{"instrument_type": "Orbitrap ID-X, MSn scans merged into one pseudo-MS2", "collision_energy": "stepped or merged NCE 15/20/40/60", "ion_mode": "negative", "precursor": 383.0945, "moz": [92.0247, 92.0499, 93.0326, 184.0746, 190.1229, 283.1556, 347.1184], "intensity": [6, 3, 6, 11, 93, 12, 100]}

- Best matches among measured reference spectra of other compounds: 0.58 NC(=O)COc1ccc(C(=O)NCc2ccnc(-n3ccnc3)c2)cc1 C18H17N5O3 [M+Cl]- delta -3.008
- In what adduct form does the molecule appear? [M+Cl]-
- Which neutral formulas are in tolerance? C16H20N4O3S (-1.5 ppm), C18H21ClN2O3 (+3.0 ppm), C11H23F2N2O6P (-3.1 ppm), C10H26Cl2N6OS (-4.3 ppm), C18H21ClF4 (-4.9 ppm); 43 CHNOPSFCl formulas within 5 ppm
- Formula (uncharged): C16H20N4O3S
- Major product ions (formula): 347.1184 C16H19N4O3S-; 190.1229 C12H16NO-; 93.0326 C4H3N3-
- Substructure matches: amide; sulfonamide; benzene ring; pyrimidine
- Compound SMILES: CCC(C)(C)C(=O)Nc1ccc(S(=O)(=O)Nc2ncccn2)cc1
